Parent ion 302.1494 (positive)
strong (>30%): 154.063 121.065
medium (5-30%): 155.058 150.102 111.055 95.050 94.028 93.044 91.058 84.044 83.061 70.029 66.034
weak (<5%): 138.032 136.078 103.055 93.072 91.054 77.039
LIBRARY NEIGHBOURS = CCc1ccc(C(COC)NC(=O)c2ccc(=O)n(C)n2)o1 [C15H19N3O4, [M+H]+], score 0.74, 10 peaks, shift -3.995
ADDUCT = [M+H]+
FORMULA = C16H19N3O3
FRAGMENTS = 154.063 C6H8N3O2+, 121.065 C8H9O+, 111.055 C5H7N2O+
SMILES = O=C(NC(C)c1ccc(OCC)cc1)c1ccc(=O)n(C)n1
INSTRUMENT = Bruker timsTOF Pro 2
COLLISION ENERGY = 40 eV
CCS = 185.8
